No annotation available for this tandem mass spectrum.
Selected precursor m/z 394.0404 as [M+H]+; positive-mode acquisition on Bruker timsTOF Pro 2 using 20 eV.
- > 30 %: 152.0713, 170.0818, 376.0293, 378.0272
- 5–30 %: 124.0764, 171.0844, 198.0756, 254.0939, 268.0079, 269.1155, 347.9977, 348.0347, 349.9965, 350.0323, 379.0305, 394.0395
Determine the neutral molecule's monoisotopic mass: 393.0324
Determine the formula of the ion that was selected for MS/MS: C16H17BrN3O4+
Annotated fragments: 376.0293 C16H15BrN3O3+; 170.0818 C8H12NO3+; 152.0713 C8H10NO2+
Predicted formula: C16H16BrN3O4
Total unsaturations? 10
What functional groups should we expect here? carboxylic acid, amide, benzene ring, aryl bromide
Structure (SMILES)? CC(NC(=O)C1(C(=O)O)CCC1)c1nc(-c2ccc(Br)cc2)no1
